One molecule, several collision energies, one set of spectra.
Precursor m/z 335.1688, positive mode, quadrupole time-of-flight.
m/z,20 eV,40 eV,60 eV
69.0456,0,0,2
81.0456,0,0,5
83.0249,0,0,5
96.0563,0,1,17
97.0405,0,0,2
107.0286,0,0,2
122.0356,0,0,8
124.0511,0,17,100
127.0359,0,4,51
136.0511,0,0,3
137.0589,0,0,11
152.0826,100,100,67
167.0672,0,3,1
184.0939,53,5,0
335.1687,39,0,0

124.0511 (C5H6N3O+) becomes the base peak at high energy, while 152.0826 (C7H10N3O+) holds that role at low energy.
Adduct: [M+H]+
Fragments: 184.0939 C10H12F2N+; 152.0826 C7H10N3O+; 137.0589 C6H7N3O+; 127.0359 C7H5F2+; 124.0511 C5H6N3O+
Formula: C17H20F2N4O
Smiles: c1ccc(F)c(C2CCN(C(=O)Nc3cc(CC)nn3C)C2)c1F
